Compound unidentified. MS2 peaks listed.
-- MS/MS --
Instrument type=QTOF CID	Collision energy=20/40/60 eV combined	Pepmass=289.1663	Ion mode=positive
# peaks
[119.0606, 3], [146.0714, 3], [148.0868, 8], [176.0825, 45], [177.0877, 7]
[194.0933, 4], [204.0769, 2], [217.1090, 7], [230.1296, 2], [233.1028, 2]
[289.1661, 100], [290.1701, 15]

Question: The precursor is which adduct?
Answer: [M+H]+
Question: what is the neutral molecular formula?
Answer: C15H20N4O2
Question: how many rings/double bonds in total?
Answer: 8
Question: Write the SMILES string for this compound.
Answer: C=C(C)CN(C)C(=O)c1cc(N2CCNC(=O)C2)ccn1
